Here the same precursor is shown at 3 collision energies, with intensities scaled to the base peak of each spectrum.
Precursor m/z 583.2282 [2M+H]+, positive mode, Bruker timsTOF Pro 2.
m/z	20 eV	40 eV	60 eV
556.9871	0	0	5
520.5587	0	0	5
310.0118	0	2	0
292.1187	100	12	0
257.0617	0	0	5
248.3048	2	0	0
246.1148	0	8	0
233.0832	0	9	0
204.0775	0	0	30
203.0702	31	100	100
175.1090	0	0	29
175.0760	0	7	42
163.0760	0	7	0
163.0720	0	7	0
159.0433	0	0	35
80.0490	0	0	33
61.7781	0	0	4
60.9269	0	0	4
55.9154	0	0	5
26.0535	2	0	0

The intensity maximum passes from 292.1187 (C15H18NO5+) at low energy to 203.0702 (C12H11O3+) at high energy.
1. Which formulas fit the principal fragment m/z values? 292.1187 C15H18NO5+; 204.0775 C12H12O3+; 203.0702 C12H11O3+; 175.0760 C11H11O2+; 159.0433 C10H7O2+; 80.0490 C5H6N+
2. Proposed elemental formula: C15H17NO5
3. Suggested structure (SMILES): O=C(O)C(C)NC(=O)C1CC1c1ccc2c(c1)OCCO2
